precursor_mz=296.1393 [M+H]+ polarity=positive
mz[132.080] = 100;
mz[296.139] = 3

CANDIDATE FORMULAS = C17H17N3O2 (-0.2 ppm), C9H19ClFN7O (-1.2 ppm), C14H21ClF3N (+1.9 ppm), C11H23Cl2N5 (-3.5 ppm); 12 CHNOPSFCl formulas within 5 ppm
FORMULA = C17H17N3O2
PRECURSOR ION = C17H18N3O2+
FRAGMENTS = 132.080 C9H10N+
SMILES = NC(=O)c1ccc(NC(=O)C2Cc3ccccc3CN2)cc1
INSTRUMENT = Orbitrap ID-X
COLLISION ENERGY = NCE 20
